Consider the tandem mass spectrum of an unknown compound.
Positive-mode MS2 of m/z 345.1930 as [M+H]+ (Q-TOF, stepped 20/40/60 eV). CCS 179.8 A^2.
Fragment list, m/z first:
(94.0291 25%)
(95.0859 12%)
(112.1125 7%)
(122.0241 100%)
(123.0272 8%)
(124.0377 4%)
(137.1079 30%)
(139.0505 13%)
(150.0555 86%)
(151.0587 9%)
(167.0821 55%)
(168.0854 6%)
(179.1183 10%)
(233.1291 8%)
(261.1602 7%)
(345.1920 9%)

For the [M+H]+ case the neutral comes to 345.1930 - 1.0073 = 344.1857 Da.
Filtering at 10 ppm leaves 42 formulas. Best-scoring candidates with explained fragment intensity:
C15H25FN4O4 -0.8 ppm, 91%
C16H29N2O4P -2.2 ppm, 89%
C18H24N4O3 +2.6 ppm, 93%
C12H25N8O2P +5.6 ppm, 93%
C11H21FN10O2 +7.0 ppm, 93%
Tied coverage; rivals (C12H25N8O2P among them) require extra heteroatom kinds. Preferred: C18H24N4O3, +2.6 ppm, RDBE 9.
Key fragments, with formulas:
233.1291 C13H17N2O2+, loss of C5H8N2O
179.1183 C10H15N2O+, loss of C8H10N2O2
167.0821 C8H11N2O2+, loss of C10H14N2O
150.0555 C8H8NO2+, loss of C10H17N3O
139.0505 C6H7N2O2+, loss of C12H18N2O
137.1079 C8H13N2+, loss of C10H12N2O3
122.0241 C6H4NO2+, loss of C12H21N3O
95.0859 C7H11+, loss of C11H14N4O3
94.0291 C5H4NO+, loss of C13H21N3O2
What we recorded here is 2-ethoxy-N-[1-(5-methyl-1,2,4-oxadiazol-3-yl)cycloheptyl]pyridine-3-carboxamide, with formula C18H24N4O3 and SMILES CCOc1ncccc1C(=O)NC1(c2noc(C)n2)CCCCCC1.
